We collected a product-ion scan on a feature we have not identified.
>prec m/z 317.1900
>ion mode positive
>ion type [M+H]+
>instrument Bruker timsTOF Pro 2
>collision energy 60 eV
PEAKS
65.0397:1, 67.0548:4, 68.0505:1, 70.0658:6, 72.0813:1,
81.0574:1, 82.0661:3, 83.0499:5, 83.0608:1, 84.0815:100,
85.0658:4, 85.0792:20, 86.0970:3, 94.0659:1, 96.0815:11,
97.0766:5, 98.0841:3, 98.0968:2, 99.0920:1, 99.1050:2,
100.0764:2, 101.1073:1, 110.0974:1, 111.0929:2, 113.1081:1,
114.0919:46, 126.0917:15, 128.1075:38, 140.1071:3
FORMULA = C15H28N2O3S
SMILES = CC1CN(C2CCOCC2)CCN1S(=O)(=O)CCC1CC1
